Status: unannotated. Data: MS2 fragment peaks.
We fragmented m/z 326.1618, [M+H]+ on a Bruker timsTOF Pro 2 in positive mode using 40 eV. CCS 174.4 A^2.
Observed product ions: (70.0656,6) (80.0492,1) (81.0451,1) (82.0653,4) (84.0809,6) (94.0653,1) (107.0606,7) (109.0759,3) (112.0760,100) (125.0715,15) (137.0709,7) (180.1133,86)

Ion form [M+H]+; neutral M computed as 326.1618 - 1.0073 = 325.1545.
Accurate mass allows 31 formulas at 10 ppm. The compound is C17H19N5O2 (+2.0 ppm, 11 rings plus double bonds).
Product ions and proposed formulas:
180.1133 C9H14N3O+, loss of C8H6N2O
137.0709 C7H9N2O+, loss of C10H11N3O
125.0715 C6H9N2O+, loss of C11H11N3O
112.0760 C6H10NO+, loss of C11H10N4O
107.0606 C6H7N2+, loss of C11H13N3O2
Here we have 4-[(5-phenyl-1,3,4-oxadiazol-2-yl)methyl]-2-[(1H-pyrazol-1-yl)methyl]morpholine, C17H19N5O2, whose SMILES is c1ccc(-c2nnc(CN3CCOC(Cn4cccn4)C3)o2)cc1.
